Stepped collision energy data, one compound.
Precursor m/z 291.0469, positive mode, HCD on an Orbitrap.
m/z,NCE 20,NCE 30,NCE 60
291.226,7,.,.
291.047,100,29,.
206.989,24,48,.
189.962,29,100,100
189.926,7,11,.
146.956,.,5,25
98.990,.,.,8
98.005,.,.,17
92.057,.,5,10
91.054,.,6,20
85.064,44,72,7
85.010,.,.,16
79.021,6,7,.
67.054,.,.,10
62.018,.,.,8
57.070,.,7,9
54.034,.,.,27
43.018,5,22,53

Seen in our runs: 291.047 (C10H15N2O4S2+) tops the low-energy scan, 189.962 (C5H4NO3S2+) tops the high-energy scan.
Identify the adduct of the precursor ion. [M+H]+
Top-ranked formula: C10H14N2O4S2
Please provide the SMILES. CC1(NC(=O)c2csc(S(N)(=O)=O)c2)CCOC1
